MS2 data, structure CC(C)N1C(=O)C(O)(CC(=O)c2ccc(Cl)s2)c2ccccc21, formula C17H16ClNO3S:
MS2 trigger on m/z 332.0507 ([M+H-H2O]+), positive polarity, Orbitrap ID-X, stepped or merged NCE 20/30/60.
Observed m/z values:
Tall (30-100%):
144.951
Medium (5-30%):
172.039, 214.087
